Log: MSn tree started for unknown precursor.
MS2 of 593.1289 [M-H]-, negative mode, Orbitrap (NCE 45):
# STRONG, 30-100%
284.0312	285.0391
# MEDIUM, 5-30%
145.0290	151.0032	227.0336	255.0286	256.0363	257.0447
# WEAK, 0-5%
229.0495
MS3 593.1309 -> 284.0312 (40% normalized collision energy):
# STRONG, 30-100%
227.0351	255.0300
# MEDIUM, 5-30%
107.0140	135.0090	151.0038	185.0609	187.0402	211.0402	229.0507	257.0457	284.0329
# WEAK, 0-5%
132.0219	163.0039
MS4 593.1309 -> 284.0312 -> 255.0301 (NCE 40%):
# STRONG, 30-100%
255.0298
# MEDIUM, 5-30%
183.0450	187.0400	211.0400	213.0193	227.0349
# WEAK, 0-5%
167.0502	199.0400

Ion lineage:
C30H25O13- -(C15H17O7)-> C15H8O6- -(CHO)-> C14H7O5-
{"formula": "C30H26O13", "name": "Tiliroside", "smiles": "O=C(C=Cc1ccc(O)cc1)OCC1OC(Oc2c(-c3ccc(O)cc3)oc3cc(O)cc(O)c3c2=O)C(O)C(O)C1O"}
